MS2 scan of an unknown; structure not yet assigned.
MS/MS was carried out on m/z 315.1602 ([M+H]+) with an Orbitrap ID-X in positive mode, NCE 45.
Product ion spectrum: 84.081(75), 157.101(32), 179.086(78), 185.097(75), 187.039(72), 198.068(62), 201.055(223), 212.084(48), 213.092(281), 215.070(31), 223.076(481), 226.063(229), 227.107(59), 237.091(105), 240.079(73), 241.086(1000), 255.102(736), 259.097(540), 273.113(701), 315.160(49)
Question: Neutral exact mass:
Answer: 314.1518
Question: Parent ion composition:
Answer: C19H23O4+
Question: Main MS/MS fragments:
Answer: 273.113 C16H17O4+; 255.102 C16H15O3+; 241.086 C15H13O3+; 237.091 C16H13O2+; 226.063 C14H10O3+; 223.076 C15H11O2+; 213.092 C14H13O2+; 201.055 C12H9O3+
Question: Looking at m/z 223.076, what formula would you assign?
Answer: C15H11O2+
Question: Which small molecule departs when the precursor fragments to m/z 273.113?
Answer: C3H6
Question: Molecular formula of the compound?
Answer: C19H22O4
Question: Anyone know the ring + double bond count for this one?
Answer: 9
Question: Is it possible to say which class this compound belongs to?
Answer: Phenylpropanoids and polyketides > Coumarins and derivatives > Furanocoumarins
Question: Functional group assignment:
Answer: alcohol; benzene ring
Question: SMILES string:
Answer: C=CC(C)(C)c1cc2cc3c(cc2oc1=O)OC(C(C)(C)O)C3
Question: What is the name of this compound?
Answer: Rutamarin alcohol
Question: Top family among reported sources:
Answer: Rutaceae
